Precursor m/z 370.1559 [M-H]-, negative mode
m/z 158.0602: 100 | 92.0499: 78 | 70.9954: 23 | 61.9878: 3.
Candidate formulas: C15H22F5N3O2 (-0.1 ppm), C23H21N3O2 (-0.5 ppm), C10H20F3N9O3 (-2.5 ppm), C11H24F2N7O3P (-3.9 ppm); 37 CHNOPSFCl formulas within 5 ppm
Which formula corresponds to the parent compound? C23H21N3O2
SMILES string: CC1(CC(=O)Nc2ccccc2)Nc2ccccc2C(=O)N1c1ccccc1
Instrument: Orbitrap ID-X
Which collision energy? NCE 60
